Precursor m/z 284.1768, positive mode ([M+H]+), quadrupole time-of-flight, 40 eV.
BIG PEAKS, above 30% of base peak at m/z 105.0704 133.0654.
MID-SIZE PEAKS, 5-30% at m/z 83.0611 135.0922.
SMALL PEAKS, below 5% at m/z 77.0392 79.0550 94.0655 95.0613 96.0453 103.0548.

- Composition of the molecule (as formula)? C17H21N3O
- Structure, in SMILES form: Cc1cc(C)cc(C(=O)N2CCCC2c2ccnn2C)c1
